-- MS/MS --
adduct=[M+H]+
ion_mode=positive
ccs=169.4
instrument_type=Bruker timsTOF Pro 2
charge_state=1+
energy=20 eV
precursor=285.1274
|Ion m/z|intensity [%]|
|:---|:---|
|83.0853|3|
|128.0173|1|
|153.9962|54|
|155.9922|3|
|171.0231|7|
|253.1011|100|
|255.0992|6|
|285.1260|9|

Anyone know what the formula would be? C13H20N2O3S
Structure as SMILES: CCCCC(COC)NC(=O)c1cc(C(N)=O)cs1
